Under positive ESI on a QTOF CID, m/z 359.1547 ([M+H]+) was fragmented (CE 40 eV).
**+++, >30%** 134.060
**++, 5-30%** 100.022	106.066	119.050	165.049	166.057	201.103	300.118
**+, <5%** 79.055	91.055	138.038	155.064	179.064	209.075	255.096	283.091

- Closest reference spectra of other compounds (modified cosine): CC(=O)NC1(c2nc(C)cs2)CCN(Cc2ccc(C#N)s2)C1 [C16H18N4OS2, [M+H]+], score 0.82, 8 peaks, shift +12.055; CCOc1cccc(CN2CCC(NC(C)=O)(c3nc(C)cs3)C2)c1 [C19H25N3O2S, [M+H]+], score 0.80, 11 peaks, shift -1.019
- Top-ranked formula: C18H22N4O2S
- MS2 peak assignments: 300.118 C16H18N3OS+, 201.103 C12H13N2O+, 166.057 C8H10N2S+, 165.049 C8H9N2S+, 134.060 C8H8NO+, 119.050 C8H7O+, 106.066 C7H8N+, 100.022 C4H6NS+
- Functional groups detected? amide; tertiary amine; benzene ring; pyrrolidine; thiazole
- Give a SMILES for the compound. CC(=O)NC1(c2nc(C)cs2)CCN(Cc2cccc(C(N)=O)c2)C1
